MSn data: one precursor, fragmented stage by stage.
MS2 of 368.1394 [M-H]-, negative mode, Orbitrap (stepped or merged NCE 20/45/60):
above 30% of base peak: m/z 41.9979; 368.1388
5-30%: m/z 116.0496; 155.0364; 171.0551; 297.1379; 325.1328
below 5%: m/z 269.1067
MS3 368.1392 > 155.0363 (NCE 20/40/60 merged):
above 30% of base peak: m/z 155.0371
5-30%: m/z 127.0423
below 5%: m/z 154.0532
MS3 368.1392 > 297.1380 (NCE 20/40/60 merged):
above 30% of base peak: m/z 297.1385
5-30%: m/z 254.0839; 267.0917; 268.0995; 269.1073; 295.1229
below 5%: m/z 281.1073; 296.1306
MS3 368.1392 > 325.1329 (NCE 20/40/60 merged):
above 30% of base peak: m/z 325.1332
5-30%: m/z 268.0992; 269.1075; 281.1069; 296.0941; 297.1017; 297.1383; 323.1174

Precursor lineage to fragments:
C23H18N3O2- -(C2HNO2)-> C21H17N2-
C23H18N3O2- -(CHNO)-> C22H17N2O-
- What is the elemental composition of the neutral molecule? C23H19N3O2
- Chemical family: Organoheterocyclic compounds > Indoles and derivatives > Indoles
- Candidate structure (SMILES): C1(c2cn3c4c(cccc24)CCC3)C(=O)NC(=O)C1c1c[nH]c2ccccc12
- Library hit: Tivantinib
